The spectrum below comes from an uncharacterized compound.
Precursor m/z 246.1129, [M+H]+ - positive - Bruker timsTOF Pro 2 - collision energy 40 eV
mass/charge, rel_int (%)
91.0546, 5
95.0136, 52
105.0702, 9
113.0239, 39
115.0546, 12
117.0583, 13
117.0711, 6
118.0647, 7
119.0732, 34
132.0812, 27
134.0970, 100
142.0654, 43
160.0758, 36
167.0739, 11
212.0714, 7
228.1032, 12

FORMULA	C14H15NO3
SMILES	Cc1ccc2c(c1)N(C(=O)C1(C(=O)O)CC1)CC2
NAME	1-(6-methyl-2,3-dihydro-1H-indole-1-carbonyl)cyclopropane-1-carboxylic acid
